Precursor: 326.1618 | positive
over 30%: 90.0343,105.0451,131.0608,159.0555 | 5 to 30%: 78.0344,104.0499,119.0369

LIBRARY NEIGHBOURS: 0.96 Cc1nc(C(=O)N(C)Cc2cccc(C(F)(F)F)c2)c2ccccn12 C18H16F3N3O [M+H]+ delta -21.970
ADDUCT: [M+H]+
FORMULA: C17H19N5O2
FRAGMENTS: 159.0555 C9H7N2O+, 131.0608 C8H7N2+, 105.0451 C6H5N2+, 78.0344 C5H4N+
SMILES: c1(C(=O)N2CCCC2c2noc(CC)n2)nc(C)n2ccccc12
NAME: 5-ethyl-3-(1-{3-methylimidazo[1,5-a]pyridine-1-carbonyl}pyrrolidin-2-yl)-1,2,4-oxadiazole
INSTRUMENT: Bruker timsTOF Pro 2
COLLISION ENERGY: 60 eV
CCS: 176.3
